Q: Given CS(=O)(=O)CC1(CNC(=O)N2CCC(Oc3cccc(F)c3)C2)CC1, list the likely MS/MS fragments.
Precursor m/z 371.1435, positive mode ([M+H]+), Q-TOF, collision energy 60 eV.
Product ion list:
S, >30%: m/z 109.045 [C7H6F+]; 125.040 [C7H6FO+]; 137.040 [C8H6FO+]
M, 5-30%: m/z 70.066 [C4H8N+]; 83.030 [C5H4F+]; 95.030 [C6H4F+]; 97.045 [C6H6F+]; 115.055 [C9H7+]
W, <5%: m/z 77.039 [C6H5+]; 111.024 [C6H4FO+]; 117.070 [C9H9+]; 134.040 [C8H5FN+]; 135.061 [C9H8F+]; 150.048 [C9H7FO+]; 165.071 [C10H10FO+]; 180.047 [C9H7FNO2+]
CCS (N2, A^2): 186.9
